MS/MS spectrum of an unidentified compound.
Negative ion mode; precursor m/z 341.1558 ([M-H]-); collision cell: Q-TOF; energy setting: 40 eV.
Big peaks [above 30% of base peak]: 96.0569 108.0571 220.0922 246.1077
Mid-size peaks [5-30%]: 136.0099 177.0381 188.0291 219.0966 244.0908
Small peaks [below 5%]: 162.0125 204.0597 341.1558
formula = C17H22N6S
smiles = Cc1nc(N2CC(c3n[nH]c(C)n3)C2)c2c(CC(C)C)csc2n1
